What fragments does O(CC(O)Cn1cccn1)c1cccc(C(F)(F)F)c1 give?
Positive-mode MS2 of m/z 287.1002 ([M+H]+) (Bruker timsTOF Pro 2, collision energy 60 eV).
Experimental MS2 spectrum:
69.045 [14] [C3H5N2+]
81.045 [35] [C4H5N2+]
95.030 [17]
103.054 [6] [C8H7+]
104.063 [5] [C8H8+]
107.061 [8] [C6H7N2+]
109.045 [6] [C7H6F+]
125.020 [8] [C7H3F2+]
125.071 [11] [C6H9N2O+]
127.036 [26] [C7H5F2+]
131.049 [6] [C9H7O+]
133.045 [96]
143.031 [5] [C7H5F2O+]
145.026 [100] [C7H4F3+]
151.036 [4] [C9H5F2+]
153.051 [12] [C9H7F2+]
CCS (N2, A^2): 164.1
